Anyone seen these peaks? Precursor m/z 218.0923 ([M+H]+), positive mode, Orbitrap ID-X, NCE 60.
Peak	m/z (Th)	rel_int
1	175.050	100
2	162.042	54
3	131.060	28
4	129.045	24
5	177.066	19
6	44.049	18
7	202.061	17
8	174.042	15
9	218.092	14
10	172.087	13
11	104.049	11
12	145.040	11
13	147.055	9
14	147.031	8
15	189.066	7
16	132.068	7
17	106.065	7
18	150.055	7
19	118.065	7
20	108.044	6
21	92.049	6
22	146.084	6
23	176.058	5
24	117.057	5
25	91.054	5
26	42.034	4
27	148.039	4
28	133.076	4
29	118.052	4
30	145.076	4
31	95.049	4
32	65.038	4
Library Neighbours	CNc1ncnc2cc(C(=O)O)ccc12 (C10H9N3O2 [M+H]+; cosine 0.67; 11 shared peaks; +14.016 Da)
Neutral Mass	217.0851
Formula	C11H11N3O2
Smiles	CN(C)c1ncnc2cc(C(=O)O)ccc12
